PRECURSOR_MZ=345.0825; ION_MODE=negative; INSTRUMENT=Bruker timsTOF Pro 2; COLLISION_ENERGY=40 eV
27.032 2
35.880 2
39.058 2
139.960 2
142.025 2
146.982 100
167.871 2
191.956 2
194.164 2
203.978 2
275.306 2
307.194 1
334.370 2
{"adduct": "[M-H]-", "neutral_mass": "346.0896", "formula": "C15H17ClF2N2O3", "precursor_ion": "C15H16ClF2N2O3-", "name": "1-acetyl-N-[(4-chloro-2,5-difluorophenyl)methyl]-3-hydroxypiperidine-3-carboxamide", "smiles": "CC(=O)N1CCCC(O)(C(=O)NCc2cc(F)c(Cl)cc2F)C1"}
